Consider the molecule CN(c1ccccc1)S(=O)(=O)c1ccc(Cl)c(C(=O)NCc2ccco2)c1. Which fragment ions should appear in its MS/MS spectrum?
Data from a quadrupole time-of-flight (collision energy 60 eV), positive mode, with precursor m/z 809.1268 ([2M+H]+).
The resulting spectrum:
s, >30%	308.014 [C14H11ClNO3S+]; 81.033 [C5H5O+]
m, 5-30%	107.074 [C7H9N+]
